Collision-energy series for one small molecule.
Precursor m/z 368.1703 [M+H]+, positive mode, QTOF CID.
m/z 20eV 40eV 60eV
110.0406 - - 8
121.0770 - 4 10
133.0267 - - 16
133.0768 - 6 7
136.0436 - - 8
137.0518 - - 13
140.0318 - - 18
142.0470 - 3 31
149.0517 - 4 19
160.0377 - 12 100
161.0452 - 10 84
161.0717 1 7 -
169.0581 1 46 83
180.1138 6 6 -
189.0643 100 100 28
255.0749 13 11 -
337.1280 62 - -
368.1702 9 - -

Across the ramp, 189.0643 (C8H8F3N2+) is the base peak at the low end and 160.0377 (C7H5F3N+) at the high end.
Main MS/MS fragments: 337.1280 C16H16F3N4O+, 255.0749 C12H10F3N2O+, 189.0643 C8H8F3N2+, 160.0377 C7H5F3N+. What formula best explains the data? C17H20F3N5O. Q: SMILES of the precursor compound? CN1C(=O)CC(CNCc2ncccc2C(F)(F)F)C1c1cnn(C)c1.
